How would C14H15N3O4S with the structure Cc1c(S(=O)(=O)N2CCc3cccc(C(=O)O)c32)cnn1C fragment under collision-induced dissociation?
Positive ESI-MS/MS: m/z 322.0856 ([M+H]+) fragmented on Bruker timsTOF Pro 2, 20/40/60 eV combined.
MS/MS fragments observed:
# Faint, 0-5%
147.0576
# Moderate, 5-30%
90.0473 [C7H6+], 116.0495 [C8H6N+], 117.0578 [C8H7N+], 118.0647 [C8H8N+], 144.0449 [C9H6NO+], 162.0558 [C9H8NO2+], 240.1132, 304.0758 [C14H14N3O3S+]
# Intense, 30-100%
145.0528 [C9H7NO+], 146.0604 [C9H8NO+], 163.0628 [C9H9NO2+]
